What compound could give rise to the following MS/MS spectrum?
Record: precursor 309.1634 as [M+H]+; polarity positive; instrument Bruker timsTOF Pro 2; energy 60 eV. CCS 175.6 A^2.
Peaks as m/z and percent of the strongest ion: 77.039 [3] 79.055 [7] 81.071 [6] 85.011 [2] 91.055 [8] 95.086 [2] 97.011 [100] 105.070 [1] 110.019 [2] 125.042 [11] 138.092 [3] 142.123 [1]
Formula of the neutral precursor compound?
C16H24N2O2S
Assigned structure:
CCC(NC(=O)N1CCC2(CCOCC2)C1)c1cccs1
